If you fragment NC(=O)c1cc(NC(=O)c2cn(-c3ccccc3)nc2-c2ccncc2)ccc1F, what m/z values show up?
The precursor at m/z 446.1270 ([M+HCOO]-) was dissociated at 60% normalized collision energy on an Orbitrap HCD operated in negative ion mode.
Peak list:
m/z (Th)|Relative|assignment
116.0502|100|
220.0882|49|C14H10N3-
41.9981|26|CNO-
143.0612|6|C9H7N2-
141.0456|3|C9H5N2-
159.0197|3|C8H3N2O2-
136.0200|2|C7H3FNO-
110.0408|2|C6H5FN-
153.0466|2|C7H6FN2O-
